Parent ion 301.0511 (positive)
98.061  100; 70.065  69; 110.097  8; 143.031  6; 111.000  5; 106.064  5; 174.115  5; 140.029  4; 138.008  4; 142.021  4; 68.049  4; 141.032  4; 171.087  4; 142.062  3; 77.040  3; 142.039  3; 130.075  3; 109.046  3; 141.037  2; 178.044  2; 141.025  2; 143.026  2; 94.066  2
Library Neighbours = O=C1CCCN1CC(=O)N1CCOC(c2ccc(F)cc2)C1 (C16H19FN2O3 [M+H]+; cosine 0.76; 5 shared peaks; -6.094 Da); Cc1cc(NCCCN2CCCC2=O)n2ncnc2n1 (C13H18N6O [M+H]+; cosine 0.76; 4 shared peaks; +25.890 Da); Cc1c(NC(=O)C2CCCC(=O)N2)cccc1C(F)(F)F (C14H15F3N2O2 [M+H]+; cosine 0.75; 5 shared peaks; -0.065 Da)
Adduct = [M+H]+
Neutral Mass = 300.0432
Candidate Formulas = C16H9FO5 (+1.4 ppm), C13H14Cl2N2O2 (+2.0 ppm), C16H12O4S (-6.0 ppm), C6H8ClF3N8O (-7.8 ppm); 68 CHNOPSFCl formulas within 10 ppm
Formula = C13H14Cl2N2O2
Smiles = Cc1c(Cl)cc(NC(=O)C2CCCC(=O)N2)cc1Cl
Instrument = Bruker timsTOF Pro 2
Collision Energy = 60 eV
Ccs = 176.3
